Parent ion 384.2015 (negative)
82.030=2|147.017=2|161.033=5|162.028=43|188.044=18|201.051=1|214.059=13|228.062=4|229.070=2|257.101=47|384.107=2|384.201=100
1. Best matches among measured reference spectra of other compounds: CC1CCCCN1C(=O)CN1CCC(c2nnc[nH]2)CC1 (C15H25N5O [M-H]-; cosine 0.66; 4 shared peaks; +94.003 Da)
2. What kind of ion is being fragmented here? [M-H]-
3. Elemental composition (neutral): C18H26F3N5O
4. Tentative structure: O=C(CN1CCC(Nc2cc(C(F)(F)F)ncn2)CC1)N1CCCCCC1
5. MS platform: Orbitrap ID-X
6. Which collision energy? merged NCE 20/60
